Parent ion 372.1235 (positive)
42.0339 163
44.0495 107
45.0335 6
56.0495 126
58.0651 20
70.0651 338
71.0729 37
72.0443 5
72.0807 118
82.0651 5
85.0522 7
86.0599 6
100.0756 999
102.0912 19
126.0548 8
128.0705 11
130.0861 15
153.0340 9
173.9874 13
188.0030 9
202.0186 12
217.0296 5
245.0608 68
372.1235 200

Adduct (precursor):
[M+H]+
What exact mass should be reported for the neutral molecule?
371.1167
Formulas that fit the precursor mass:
C17H23Cl2N3O2 (-1.4 ppm), C16H14F5N5 (-1.9 ppm), C15H21F4NO3S (-4.3 ppm); 53 CHNOPSFCl formulas within 5 ppm
Which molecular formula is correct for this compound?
C17H23Cl2N3O2
Which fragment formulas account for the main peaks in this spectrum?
100.0756 C5H10NO+, 72.0807 C4H10N+, 70.0651 C4H8N+, 56.0495 C3H6N+, 42.0339 C2H4N+
List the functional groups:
amide; tertiary amine; aniline nitrogen; benzene ring; morpholine; aryl chloride
Annotated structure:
c1cc(Cl)c(Cl)cc1N1CCCN(C(=O)C2CN(C)CCO2)CC1
Which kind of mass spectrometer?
Orbitrap ID-X, MSn scans merged into one pseudo-MS2
CE:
NCE 20/40/45/60 merged
